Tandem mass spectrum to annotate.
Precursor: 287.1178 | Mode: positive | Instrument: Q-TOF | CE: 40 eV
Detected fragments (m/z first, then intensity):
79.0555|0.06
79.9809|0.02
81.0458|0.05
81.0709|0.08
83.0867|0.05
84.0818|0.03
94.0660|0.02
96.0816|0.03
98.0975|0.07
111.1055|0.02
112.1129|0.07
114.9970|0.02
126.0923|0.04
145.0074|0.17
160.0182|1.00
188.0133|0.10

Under [M+H]+, neutral M equals 287.1178 - 1.0073 = 286.1105 Da.
Elemental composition C11H18N4O3S (+2.0 ppm, RDBE 5), picked from 32 formulas within 10 ppm.
Product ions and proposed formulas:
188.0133 C5H6N3O3S+, loss of C6H13N
160.0182 C4H6N3O2S+, loss of C7H13NO
145.0074 C4H5N2O2S+, loss of C7H14N2O
98.0975 C6H12N+, loss of C5H7N3O3S
81.0709 C6H9+, loss of C5H10N4O3S
Explained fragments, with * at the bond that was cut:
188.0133 *C(=O)Cn1cc(S(N)(=O)=O)cn1
160.0182 *Cn1cc(S(N)(=O)=O)cn1
145.0074 *Cn1cc(S(*)(=O)=O)cn1
98.0975 *N1CCC1C(C)C
The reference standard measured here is 1-{2-oxo-2-[2-(propan-2-yl)azetidin-1-yl]ethyl}-1H-pyrazole-4-sulfonamide, C11H18N4O3S, CC(C)C1CCN1C(=O)Cn1cc(S(N)(=O)=O)cn1.
